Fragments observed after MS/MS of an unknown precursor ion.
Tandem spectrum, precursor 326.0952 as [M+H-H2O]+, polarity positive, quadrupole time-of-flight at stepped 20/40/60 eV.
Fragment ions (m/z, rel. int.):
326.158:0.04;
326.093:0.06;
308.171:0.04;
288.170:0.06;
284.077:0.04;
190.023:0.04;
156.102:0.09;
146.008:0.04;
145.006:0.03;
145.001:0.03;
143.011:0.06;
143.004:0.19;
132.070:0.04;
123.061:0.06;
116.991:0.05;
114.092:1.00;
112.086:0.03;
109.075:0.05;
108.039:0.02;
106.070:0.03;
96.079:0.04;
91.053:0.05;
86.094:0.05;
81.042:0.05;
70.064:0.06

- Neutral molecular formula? C16H19ClFNO4
- Any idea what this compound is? 3-[2-(2-chloro-6-fluorophenyl)-N-[(oxolan-2-yl)methyl]acetamido]propanoic acid
- Which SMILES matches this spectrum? C1(CN(CCC(=O)O)C(=O)Cc2c(F)cccc2Cl)CCCO1
